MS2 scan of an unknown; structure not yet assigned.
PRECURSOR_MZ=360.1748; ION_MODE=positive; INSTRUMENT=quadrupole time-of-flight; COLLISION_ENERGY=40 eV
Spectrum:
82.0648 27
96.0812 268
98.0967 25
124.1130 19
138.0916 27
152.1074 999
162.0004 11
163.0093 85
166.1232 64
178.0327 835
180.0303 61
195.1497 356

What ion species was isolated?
[M+H]+
Monoisotopic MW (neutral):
359.1667
Determine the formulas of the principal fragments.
195.1497 C11H19N2O+; 178.0327 C9H8NOS+; 152.1074 C9H14NO+
Which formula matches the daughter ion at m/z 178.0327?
C9H8NOS+
What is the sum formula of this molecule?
C19H25N3O2S
Q: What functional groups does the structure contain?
lactam; methoxy; tertiary amine; benzene ring; piperidine; thiazole
Best-matching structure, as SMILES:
COc1ccc2nc(CN3CCC(N4CCCCC4=O)CC3)sc2c1
